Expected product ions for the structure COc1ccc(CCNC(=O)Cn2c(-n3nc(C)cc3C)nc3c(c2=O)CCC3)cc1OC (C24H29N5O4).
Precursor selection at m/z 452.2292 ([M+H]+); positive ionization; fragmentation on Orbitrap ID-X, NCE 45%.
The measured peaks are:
- 30-100%: 109.0759 [C6H9N2+] 231.1240 [C12H15N4O+] 243.1241 [C13H15N4O+]
- 5-30%: 97.0759 [C5H9N2+] 162.0912 [C10H12NO+] 165.0910 [C10H13O2+] 177.0910 [C11H13O2+] 194.1175 [C11H16NO2+] 213.1136 [C12H13N4+] 271.1192 [C14H15N4O2+]
- 0-5%: 135.0552 [C7H7N2O+] 147.0677 [C9H9NO+] 150.0675 [C9H10O2+] 151.0750 [C9H11O2+] 245.1400 [C13H17N4O+] 452.2276 [C24H30N5O4+]
